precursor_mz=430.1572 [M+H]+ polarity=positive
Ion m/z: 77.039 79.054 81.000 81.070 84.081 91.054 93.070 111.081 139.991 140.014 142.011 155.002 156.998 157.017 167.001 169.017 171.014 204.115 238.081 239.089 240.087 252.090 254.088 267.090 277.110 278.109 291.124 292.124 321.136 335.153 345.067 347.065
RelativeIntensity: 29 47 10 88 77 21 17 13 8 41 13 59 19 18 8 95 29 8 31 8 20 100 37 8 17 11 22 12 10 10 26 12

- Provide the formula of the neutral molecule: C19H28ClN3O4S
- Annotate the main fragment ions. 345.067 C14H18ClN2O4S+, 252.090 C12H15ClN3O+, 169.017 C7H6ClN2O+, 155.002 C6H4ClN2O+, 84.081 C5H10N+, 81.070 C6H9+, 79.054 C6H7+, 77.039 C6H5+
- Identify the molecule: 3-chloro-N-{[4-(methanesulfonylmethyl)oxan-4-yl]methyl}-5-(piperidine-1-carbonyl)pyridin-2-amine
- 2D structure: CS(=O)(=O)CC1(CNc2ncc(C(=O)N3CCCCC3)cc2Cl)CCOCC1
- Which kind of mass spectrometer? Bruker timsTOF Pro 2
- Which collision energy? 60 eV
- CCS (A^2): 203.5
